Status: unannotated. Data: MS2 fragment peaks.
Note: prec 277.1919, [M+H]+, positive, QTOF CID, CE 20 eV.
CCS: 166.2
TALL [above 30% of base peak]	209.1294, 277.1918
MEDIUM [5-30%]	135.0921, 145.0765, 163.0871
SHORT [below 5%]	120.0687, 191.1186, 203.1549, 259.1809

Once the [M+H]+ adduct is accounted for, M = 277.1919 - 1.0073 = 276.1846 Da.
At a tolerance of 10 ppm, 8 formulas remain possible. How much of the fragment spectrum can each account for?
C9H24N8S +0.6 ppm, 65%
C16H24N2O2 +3.1 ppm, 100%
C9H21FN8O +8.6 ppm, 4%
Second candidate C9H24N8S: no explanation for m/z 203.1549. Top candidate C16H24N2O2: C13H19N2+.
Fragment-based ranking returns C16H24N2O2; error = +3.1 ppm, RDBE = 6.
Product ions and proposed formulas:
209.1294 C11H17N2O2+, loss of C5H8
163.0871 C9H11N2O+, loss of C7H14O
145.0765 C9H9N2+, loss of C7H16O2
135.0921 C8H11N2+, loss of C8H14O2
Fragmentation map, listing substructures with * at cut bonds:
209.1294 *N(C)c1ccccc1NC(=O)COCC
163.0871 *CC(=O)Nc1ccccc1N(*)C
Match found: C16H24N2O2 / C(C)OCC(=O)Nc1ccccc1N(C)C1CCCC1
